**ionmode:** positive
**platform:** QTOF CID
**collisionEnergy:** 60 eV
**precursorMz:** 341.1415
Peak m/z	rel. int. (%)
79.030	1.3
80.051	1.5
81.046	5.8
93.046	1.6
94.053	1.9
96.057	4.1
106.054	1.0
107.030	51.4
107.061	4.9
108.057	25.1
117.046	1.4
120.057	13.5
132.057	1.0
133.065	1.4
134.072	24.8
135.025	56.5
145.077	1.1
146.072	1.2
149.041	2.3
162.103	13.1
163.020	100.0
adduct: [M+H]+
formula: C18H17FN4O2
smiles: O=C(NC1CCCN(c2cccnn2)C1)c1cc(F)cc2ccoc12
